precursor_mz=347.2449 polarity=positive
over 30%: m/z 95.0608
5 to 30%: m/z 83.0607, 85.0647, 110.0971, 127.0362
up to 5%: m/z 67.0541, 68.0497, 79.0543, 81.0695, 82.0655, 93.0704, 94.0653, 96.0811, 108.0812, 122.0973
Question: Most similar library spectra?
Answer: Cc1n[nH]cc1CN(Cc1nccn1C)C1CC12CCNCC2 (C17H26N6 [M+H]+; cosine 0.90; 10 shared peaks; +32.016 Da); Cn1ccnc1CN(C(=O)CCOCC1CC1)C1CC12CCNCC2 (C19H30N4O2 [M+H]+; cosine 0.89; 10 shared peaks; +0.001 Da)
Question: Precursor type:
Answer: [M+H]+
Question: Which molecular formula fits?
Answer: C19H30N4O2
Question: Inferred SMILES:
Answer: Cn1ccnc1CN(C(=O)CC1CCCCO1)C1CC12CCNCC2
Question: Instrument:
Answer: Bruker timsTOF Pro 2
Question: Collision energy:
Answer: 60 eV
Question: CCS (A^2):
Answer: 185.0
